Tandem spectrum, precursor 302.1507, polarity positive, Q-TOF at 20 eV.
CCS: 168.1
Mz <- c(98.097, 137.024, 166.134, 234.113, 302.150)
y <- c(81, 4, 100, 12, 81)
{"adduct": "[M+H]+", "formula": "C16H19N3O3", "groups": "amide; phenol; benzene ring; piperidine; imidazole", "smiles": "CC1CCN(C(=O)c2ccc(O)cc2O)CC1n1ccnc1"}
